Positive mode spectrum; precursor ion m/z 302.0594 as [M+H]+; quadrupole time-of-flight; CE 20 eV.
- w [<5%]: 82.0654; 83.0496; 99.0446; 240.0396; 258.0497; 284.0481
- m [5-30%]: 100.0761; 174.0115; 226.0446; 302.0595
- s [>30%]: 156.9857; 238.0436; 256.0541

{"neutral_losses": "H2O (water) to 284.0481, CH2O2 (formic acid (or H2O + CO)) to 256.0541", "formula": "C13H13ClFNO4", "smiles": "C(=O)(O)C1(NC(=O)c2cc(Cl)ccc2F)CCOCC1"}
